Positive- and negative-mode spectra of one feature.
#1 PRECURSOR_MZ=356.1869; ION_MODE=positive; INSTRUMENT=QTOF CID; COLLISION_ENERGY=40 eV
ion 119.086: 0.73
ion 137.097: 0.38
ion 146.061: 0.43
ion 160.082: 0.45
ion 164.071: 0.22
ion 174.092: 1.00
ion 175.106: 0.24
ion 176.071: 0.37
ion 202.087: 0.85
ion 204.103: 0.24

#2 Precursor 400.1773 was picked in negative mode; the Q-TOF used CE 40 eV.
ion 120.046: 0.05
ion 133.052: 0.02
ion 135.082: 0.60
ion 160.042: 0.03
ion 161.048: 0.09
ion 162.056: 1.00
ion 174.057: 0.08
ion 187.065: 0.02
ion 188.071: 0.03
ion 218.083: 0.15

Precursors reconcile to 355.1796 from 356.1869 as [M+H]+; 355.1791 from 400.1773 as [M+HCOO]-.
- Formula: C21H25NO4
- Which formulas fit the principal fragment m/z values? from the [M+H]+ precursor, 202.087 C12H12NO2+; 174.092 C11H12NO+; 146.061 C9H8NO+; 137.097 C9H13O+; 119.086 C9H11+
- Resolved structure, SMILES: Cc1ccc(C)c(OCC(O)COc2ccc3c(c2)NC(=O)CC3)c1C
